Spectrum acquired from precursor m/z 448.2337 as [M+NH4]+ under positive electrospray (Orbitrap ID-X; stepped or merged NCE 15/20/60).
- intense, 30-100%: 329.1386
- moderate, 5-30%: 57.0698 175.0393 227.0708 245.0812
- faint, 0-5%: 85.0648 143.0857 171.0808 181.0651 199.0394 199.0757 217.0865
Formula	C24H30O7
Fragments	329.1386 C19H21O5+; 245.0812 C14H13O4+; 175.0393 C10H7O3+
Diagnostic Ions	57.0698 = butyl cation
Groups	ester; benzene ring
Smiles	o1c(=O)ccc2ccc3c(c12)C(OC(=O)CC(C)C)C(OC(=O)CC(C)C)C(C)(C)O3
Reported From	Glehnia littoralis
